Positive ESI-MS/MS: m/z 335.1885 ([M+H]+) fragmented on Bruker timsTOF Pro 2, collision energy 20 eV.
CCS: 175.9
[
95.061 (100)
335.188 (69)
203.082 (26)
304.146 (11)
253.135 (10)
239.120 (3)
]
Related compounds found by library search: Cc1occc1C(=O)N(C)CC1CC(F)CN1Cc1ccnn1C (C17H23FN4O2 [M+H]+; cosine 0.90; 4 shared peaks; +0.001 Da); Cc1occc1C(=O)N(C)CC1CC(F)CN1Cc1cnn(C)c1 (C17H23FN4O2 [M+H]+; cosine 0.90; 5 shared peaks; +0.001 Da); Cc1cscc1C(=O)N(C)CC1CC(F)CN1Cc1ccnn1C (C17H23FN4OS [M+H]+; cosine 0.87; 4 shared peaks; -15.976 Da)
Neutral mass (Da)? 334.1805
Neutral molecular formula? C17H23FN4O2
Which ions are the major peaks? 304.146 C16H19FN3O2+; 253.135 C13H18FN2O2+; 203.082 C11H11N2O2+
Neutral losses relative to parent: CH5N (methylamine) to 304.146
Structure, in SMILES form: Cc1cc(C(=O)N(C)CC2CC(F)CN2Cc2cnn(C)c2)co1
